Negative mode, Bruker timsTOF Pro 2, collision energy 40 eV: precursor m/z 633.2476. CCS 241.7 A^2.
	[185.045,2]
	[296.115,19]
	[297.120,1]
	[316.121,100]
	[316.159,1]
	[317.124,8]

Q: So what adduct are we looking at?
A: [2M-H]-
Q: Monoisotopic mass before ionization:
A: 317.1288
Q: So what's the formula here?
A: C15H16FN5O2
Q: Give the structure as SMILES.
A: O=C1CCCCC(C(=O)Nc2ccc(-c3nc[nH]n3)cc2F)N1
